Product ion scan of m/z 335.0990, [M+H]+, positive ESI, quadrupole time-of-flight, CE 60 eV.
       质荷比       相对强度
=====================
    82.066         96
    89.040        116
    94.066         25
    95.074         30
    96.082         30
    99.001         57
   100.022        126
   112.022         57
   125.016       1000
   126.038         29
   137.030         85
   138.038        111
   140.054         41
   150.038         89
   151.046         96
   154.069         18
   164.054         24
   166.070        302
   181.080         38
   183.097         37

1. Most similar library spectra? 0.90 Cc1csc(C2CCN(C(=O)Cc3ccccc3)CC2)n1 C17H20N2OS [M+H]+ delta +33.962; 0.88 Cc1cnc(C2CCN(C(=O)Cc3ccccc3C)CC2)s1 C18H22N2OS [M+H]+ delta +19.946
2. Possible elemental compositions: C17H19ClN2OS (+3.2 ppm), C16H19N2O2PS (+3.7 ppm), C20H15FN2S (-6.8 ppm), C9H18Cl2F2N6O (+9.0 ppm), C7H14F4N8OS (-9.0 ppm); 93 CHNOPSFCl formulas within 10 ppm
3. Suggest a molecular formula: C17H19ClN2OS
4. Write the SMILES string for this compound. C1CN(C(=O)Cc2ccccc2Cl)CCC1c1ncc(C)s1
